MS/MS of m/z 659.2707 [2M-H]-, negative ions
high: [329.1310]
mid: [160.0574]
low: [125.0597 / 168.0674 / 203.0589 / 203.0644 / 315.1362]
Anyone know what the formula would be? C18H19FN2O3. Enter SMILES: c1c(C(=O)NC2CCC(C(=O)O)CC2)c(C)nc2cc(F)ccc12. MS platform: Bruker timsTOF Pro 2. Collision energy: 20/40/60 eV combined. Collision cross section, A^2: 261.9.
